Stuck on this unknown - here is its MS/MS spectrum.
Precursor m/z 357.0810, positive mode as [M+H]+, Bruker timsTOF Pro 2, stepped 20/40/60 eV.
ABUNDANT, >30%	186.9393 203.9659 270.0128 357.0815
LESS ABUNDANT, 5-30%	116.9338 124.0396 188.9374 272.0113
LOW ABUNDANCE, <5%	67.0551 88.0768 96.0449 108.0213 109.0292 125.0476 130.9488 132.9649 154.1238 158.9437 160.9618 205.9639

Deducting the [M+H]+ adduct from the precursor gives 357.0810 - 1.0073 = 356.0737 Da.
The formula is C15H21BrN2O3 (+0.5 ppm, RDBE 6).
Fragment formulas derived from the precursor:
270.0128 C11H13BrNO2+, loss of C4H9NO
203.9659 C6H7BrNO2+, loss of C9H15NO
186.9393 C6H4BrO2+, loss of C9H18N2O
158.9437 C5H4BrO+, loss of C10H18N2O2
125.0476 C6H7NO2+, loss of C9H15BrNO
124.0396 C6H6NO2+, loss of C9H16BrNO
116.9338 C3H2Br+, loss of C12H20N2O3
Q: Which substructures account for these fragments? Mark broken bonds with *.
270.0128 *C1CCCC1NC(=O)c1cc(Br)oc1C
203.9659 *NC(=O)c1cc(Br)oc1C
186.9393 *C(=O)c1cc(Br)oc1C
158.9437 *c1cc(Br)oc1C
Structure: c1(Br)cc(C(=O)NC2CCCC2N2CCC(O)C2)c(C)o1 (C15H21BrN2O3).
